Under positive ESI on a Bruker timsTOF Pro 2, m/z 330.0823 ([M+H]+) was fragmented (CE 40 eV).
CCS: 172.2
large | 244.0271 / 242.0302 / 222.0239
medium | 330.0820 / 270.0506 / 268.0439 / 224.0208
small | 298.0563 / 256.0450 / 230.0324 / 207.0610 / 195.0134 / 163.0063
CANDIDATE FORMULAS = C14H14ClF2N3O2 (+2.3 ppm), C18H11N5S (+4.6 ppm), C10H12F5N5S (+5.1 ppm), C9H12ClF4N7 (-8.7 ppm), C12H22ClFNO2PS (-9.5 ppm); 71 CHNOPSFCl formulas within 10 ppm
FORMULA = C14H14ClF2N3O2
SMILES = COCC1(O)CN(c2nc(C(F)F)nc3ccc(Cl)cc23)C1
